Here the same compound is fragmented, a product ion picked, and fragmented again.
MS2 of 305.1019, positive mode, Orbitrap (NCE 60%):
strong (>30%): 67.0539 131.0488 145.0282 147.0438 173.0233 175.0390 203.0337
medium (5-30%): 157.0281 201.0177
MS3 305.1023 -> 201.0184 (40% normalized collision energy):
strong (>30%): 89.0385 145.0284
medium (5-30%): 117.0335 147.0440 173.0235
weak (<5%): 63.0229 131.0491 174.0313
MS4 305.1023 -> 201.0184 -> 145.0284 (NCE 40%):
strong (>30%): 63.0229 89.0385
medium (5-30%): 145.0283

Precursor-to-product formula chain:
C16H17O6+ -(C5H12O2)-> C11H5O4+ -(C2O2)-> C9H5O2+
Question: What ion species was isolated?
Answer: [M+H]+
Question: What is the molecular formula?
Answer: C16H16O6
Question: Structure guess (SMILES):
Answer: CC(C)(O)C(O)COc1c2occc2cc2ccc(=O)oc12
Question: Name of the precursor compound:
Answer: Heraclenol
